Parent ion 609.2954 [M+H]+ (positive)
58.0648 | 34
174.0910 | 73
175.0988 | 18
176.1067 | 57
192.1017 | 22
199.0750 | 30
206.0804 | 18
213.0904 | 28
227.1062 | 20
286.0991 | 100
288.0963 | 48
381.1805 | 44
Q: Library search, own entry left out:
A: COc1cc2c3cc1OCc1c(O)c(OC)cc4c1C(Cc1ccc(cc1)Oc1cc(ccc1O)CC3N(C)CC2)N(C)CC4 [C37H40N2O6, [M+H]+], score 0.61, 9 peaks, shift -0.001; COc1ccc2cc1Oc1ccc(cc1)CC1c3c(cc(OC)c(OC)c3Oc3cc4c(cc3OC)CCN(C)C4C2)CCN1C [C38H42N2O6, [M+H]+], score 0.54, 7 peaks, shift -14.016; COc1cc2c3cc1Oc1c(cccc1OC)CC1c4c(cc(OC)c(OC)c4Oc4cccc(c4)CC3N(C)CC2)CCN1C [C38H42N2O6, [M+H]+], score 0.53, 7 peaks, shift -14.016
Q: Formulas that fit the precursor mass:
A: C37H40N2O6 (-0.8 ppm), C26H42F6N2O7 (-2.5 ppm), C33H42ClFN6S (+2.8 ppm), C24H46FN8O3PS2 (+4.2 ppm), C35H37FN6O3 (-4.9 ppm); 261 CHNOPSFCl formulas within 5 ppm
Q: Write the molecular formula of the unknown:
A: C37H40N2O6
Q: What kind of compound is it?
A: Lignans, neolignans and related compounds
Q: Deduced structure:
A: COc1cc2c3cc1Oc1c(OC)c(OC)cc4c1C(Cc1ccc(O)c(c1)Oc1ccc(cc1)CC3N(C)CC2)N(C)CC4
Q: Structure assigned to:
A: Berbamine
Q: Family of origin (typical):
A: Berberidaceae
Q: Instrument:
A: Orbitrap ID-X
Q: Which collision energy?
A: 45% (normalized)
